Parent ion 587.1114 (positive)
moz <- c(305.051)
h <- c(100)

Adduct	[2M+Na]+
Neutral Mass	282.0609
Formula	C11H14N4OS2
Precursor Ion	C22H28N8NaO2S4+
Rdbe	7
Instrument	Bruker timsTOF Pro 2
Collision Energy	40 eV
Ccs	232.1
